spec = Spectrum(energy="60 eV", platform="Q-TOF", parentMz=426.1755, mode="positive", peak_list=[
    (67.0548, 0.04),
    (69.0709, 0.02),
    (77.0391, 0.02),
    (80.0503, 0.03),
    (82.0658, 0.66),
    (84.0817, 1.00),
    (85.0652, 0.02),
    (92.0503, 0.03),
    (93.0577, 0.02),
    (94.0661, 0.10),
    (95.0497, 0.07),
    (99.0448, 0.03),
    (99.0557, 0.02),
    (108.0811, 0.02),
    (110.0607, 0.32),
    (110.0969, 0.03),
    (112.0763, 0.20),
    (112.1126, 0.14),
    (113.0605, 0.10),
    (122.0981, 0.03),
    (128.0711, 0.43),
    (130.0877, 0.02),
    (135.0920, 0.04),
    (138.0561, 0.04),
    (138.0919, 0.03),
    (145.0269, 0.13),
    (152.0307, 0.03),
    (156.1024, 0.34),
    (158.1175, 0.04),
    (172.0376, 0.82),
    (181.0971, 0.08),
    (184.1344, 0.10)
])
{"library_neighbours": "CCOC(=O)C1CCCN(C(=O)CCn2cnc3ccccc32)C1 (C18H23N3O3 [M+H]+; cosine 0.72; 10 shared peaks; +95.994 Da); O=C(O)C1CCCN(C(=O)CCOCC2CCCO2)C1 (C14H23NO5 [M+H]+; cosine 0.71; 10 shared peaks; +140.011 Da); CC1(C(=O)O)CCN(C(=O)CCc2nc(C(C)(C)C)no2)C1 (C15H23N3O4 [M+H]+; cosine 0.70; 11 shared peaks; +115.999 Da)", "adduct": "[M+H]+", "formula": "C19H22F3N5O3", "precursor_ion": "C19H23F3N5O3+", "fragments": "156.1024 C8H14NO2+; 128.0711 C6H10NO2+; 112.0763 C6H10NO+; 84.0817 C5H10N+; 82.0658 C5H8N+", "diagnostic_ions": "84.0817 = tetrahydropyridinium (piperidine type)", "groups": "ester, amide, benzene ring, piperidine, trifluoromethyl", "smiles": "CCOC(=O)C1CCN(C(=O)C(C)n2nnc(-c3cccc(C(F)(F)F)c3)n2)CC1"}
